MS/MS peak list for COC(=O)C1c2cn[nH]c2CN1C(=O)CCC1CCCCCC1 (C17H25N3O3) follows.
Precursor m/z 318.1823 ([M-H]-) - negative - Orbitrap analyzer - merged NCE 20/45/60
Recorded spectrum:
[
{105.0328, 8} C5H3N3-
{106.0406, 53} C5H4N3-
{107.0246, 8} C5H3N2O-
{134.0355, 43} C6H4N3O-
{139.0508, 4} C6H7N2O2-
{166.0616, 8} C7H8N3O2-
{290.1871, 5} C16H24N3O2-
{318.1824, 100} C17H24N3O3-
]
